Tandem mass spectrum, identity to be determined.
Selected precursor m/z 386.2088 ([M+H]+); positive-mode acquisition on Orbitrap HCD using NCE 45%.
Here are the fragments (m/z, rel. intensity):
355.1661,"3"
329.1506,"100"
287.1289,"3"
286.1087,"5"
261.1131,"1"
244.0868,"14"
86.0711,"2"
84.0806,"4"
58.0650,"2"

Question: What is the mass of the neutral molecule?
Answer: 385.2015
Question: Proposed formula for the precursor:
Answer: C22H24N7+
Question: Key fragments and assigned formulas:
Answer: 329.1506 C19H17N6+; 286.1087 C17H12N5+; 84.0806 C5H10N+
Question: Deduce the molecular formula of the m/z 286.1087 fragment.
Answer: C17H12N5+
Question: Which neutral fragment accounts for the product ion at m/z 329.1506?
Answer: C3H7N
Question: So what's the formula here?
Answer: C22H23N7
Question: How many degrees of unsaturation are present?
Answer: 15
Question: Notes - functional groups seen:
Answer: tertiary amine; aniline nitrogen; benzene ring; piperazine; pyrazole; pyrimidine
Question: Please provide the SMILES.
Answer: CN1CCN(c2nc(Nc3ccccc3)c3cnn(-c4ccccc4)c3n2)CC1
